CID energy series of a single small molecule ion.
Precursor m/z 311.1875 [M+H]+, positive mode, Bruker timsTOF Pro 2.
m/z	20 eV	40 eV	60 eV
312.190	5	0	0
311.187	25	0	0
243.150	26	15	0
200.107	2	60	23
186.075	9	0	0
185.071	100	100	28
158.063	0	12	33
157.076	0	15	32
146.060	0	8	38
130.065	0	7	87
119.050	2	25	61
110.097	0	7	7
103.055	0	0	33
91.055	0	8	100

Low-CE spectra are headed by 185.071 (C11H9N2O+); high-CE spectra are headed by 91.055 (C7H7+).
Formula: C18H22N4O
Smiles: N1(C)CC2(CCN(C(=O)c3ccccc3Cn3cccn3)C2)C1
